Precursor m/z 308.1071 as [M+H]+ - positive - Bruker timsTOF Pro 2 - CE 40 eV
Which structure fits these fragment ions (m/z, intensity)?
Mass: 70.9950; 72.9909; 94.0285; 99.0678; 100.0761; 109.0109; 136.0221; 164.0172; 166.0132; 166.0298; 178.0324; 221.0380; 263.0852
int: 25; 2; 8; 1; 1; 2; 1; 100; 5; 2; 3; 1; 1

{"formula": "C14H17N3O3S", "smiles": "CC1CN(Cc2csc(-c3ccoc3)n2)CC(C(N)=O)O1"}
